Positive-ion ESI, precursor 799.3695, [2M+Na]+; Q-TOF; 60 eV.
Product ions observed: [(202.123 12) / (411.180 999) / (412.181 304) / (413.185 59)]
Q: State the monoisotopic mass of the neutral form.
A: 388.1899
Q: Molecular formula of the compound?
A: C23H24N4O2
Q: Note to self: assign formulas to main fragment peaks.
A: 411.180 C23H24N4NaO2+
Q: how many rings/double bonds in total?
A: 14
Q: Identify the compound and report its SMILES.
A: O=C(Nc1cnn(CC2CCCCN2C(=O)c2ccccc2)c1)c1ccccc1
